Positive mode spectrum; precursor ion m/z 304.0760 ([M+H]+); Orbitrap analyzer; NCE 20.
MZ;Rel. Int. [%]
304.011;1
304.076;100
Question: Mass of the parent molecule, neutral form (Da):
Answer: 303.0687
Question: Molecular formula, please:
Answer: C14H11ClFN5
Question: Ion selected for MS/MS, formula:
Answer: C14H12ClFN5+
Question: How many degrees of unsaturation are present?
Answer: 11
